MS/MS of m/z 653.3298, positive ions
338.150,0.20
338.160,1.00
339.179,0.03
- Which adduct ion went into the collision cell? [2M+Na]+
- Anyone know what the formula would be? C16H21N5O2
- Instrument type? Bruker timsTOF Pro 2
- Collision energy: 40 eV
- CCS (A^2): 248.6
